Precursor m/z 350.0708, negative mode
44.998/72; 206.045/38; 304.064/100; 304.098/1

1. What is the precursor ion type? [M+HCOO]-
2. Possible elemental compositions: C9H14F3NO7 (+1.2 ppm), C15H15NO4S (+1.4 ppm), C9H21Cl2N3O2S (-1.8 ppm), C9H16N5O3PS (+4.8 ppm); 26 CHNOPSFCl formulas within 5 ppm
3. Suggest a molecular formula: C15H15NO4S
4. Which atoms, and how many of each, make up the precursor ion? C16H16NO6S-
5. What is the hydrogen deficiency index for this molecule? 9
6. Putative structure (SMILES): Cc1ccsc1C(O)CNC(=O)c1ccc2c(c1)OCO2
7. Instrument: Orbitrap ID-X
8. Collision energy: NCE 15
